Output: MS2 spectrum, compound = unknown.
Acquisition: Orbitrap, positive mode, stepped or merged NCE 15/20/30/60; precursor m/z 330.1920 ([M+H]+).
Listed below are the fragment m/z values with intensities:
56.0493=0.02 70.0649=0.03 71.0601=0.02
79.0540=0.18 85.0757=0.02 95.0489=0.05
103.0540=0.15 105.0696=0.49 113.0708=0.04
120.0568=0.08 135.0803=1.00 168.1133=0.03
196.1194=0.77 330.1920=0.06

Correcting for [M+H]+, the parent compound comes out at 330.1920 - 1.0073 = 329.1847 Da.
14 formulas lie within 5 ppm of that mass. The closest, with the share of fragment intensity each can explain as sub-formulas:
C12H24ClN9 +1.2 ppm, 96%
C17H23N5O2 -1.4 ppm, 100%
C16H27NO6 +2.7 ppm, 65%
C14H24FN5O3 -4.8 ppm, 100%
Coverage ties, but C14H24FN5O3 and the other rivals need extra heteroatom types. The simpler C17H23N5O2 is right (-1.4 ppm; RDBE 9).
Key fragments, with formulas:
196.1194 C8H14N5O+, loss of C9H10O
135.0803 C9H11O+, loss of C8H13N5O
120.0568 C8H8O+, loss of C9H16N5O
105.0696 C8H9+, loss of C9H15N5O2
103.0540 C8H7+, loss of C9H17N5O2
95.0489 C6H7O+, loss of C11H17N5O
79.0540 C6H7+, loss of C11H17N5O2
So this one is 1-[1-(3-methoxyphenyl)ethyl]-4-(1-methyl-1H-1,2,3-triazole-5-carbonyl)piperazine, C17H23N5O2, with SMILES COc1cccc(C(C)N2CCN(C(=O)c3cnnn3C)CC2)c1.
